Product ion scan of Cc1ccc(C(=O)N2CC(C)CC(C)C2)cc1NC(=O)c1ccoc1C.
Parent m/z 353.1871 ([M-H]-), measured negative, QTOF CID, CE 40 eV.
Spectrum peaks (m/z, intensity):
<5%: 227.118 [C14H15N2O-], 243.150 [C15H19N2O-], 253.134 [C16H17N2O-], 270.137 [C16H18N2O2-], 281.167 [C18H21N2O-], 283.180 [C18H23N2O-], 309.161 [C19H21N2O2-], 310.168 [C19H22N2O2-], 323.140 [C19H19N2O3-]
5-30%: 81.035 [C5H5O-], 255.150 [C16H19N2O-], 269.166 [C17H21N2O-], 307.182 [C20H23N2O-], 309.198 [C20H25N2O-], 311.179 [C19H23N2O2-], 335.176 [C21H23N2O2-]
>30%: 245.166 [C15H21N2O-], 271.146 [C16H19N2O2-], 325.193 [C20H25N2O2-], 353.188 [C21H25N2O3-]
CCS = 190.5
